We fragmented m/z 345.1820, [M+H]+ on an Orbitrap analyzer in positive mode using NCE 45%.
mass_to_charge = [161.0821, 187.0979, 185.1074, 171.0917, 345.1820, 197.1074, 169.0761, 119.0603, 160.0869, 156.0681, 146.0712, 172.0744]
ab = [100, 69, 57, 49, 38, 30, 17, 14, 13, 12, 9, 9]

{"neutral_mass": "344.1749", "formula": "C20H20N6", "fragments": "197.1074 C13H13N2+; 187.0979 C10H11N4+; 185.1074 C12H13N2+; 171.0917 C11H11N2+; 169.0761 C11H9N2+; 161.0821 C8H9N4+; 160.0869 C9H10N3+; 119.0603 C7H7N2+", "smiles": "c1(C2CC2)nc2ccccc2n1C1CN(c2cc(C)nc3ccnn23)C1"}
